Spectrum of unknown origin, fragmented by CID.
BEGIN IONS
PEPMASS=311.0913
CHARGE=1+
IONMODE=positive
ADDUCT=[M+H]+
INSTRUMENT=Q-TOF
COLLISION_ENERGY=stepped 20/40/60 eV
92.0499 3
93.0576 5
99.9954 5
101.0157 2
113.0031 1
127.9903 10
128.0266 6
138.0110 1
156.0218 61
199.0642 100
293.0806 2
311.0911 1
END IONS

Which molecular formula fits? C13H15ClN4O3
Canonical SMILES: CCn1cc(Cl)cc1C(=O)NCCn1cnc(C(=O)O)c1
